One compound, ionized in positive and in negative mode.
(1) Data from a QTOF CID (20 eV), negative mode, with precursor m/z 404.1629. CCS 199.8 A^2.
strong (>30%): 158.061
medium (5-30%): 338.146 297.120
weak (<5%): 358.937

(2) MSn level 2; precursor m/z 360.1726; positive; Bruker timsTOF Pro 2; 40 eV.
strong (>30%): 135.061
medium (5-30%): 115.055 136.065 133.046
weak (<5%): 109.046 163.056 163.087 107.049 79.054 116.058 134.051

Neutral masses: 359.1647 from 404.1629 as [M+HCOO]-; 359.1653 from 360.1726 as [M+H]+.
{"formula": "C19H22FN3O3", "fragments": "from the [M+H]+ precursor, 135.061 C9H8F+; 133.046 C9H6F+; 109.046 C7H6F+", "smiles": "C1(c2nc(C)no2)CC(O)C(CNC(=O)C2(c3ccccc3F)CC2)C1"}
